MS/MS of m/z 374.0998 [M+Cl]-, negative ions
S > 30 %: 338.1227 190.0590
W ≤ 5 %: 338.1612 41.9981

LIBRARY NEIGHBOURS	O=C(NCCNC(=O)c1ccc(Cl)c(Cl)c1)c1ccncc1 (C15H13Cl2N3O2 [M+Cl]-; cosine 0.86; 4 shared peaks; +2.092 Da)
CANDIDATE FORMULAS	C14H27Cl2N3S (+0.4 ppm), C15H24F3NS2 (+0.5 ppm), C15H16F3N5O (-0.9 ppm); 23 CHNOPSFCl formulas within 5 ppm
FORMULA	C15H16F3N5O
GROUPS	urea; pyridine; pyrazole; trifluoromethyl
SMILES	c1(C(F)(F)F)cc2n(n1)CCN(C(=O)Nc1cc(C)nc(C)c1)C2
INSTRUMENT	Orbitrap ID-X
COLLISION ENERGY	NCE 20%
